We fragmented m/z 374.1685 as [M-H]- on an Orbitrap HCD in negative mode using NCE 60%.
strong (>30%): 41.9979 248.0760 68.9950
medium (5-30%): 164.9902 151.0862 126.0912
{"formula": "C17H24F3N3O3", "smiles": "FC(F)(F)C1(NC(=O)C2CCCCC2)NC(=O)N(C2CCCCC2)C1=O"}
